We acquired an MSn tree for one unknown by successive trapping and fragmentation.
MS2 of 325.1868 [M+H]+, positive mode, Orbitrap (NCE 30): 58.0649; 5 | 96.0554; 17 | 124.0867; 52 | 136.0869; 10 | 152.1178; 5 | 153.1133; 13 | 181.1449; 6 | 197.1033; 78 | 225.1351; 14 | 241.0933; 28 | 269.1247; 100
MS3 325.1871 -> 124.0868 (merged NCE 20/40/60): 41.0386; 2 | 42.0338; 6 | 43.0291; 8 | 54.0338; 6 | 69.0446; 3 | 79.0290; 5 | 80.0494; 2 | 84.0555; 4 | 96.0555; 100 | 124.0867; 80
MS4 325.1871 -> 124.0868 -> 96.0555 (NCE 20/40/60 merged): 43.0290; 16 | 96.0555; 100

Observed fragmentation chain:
C15H25N4O4+ -(C9H15NO4)-> C6H10N3+ -(C2H4)-> C4H6N3+
Formula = C15H24N4O4
Class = Organoheterocyclic compounds > Pyrrolopyrazoles
Smiles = CCOC(=O)n1nc(N)c2c1C(C)(C)N(C(=O)OC(C)(C)C)C2
